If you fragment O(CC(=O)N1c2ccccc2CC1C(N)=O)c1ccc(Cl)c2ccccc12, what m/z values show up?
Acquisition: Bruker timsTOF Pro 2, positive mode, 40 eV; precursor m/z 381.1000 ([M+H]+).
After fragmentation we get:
118.0656 [74] <C8H8N+>;
130.0653 [95] <C9H8N+>;
156.0572 [100];
159.0682 [23];
191.0263 [70] <C11H8ClO+>
CCS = 193.2
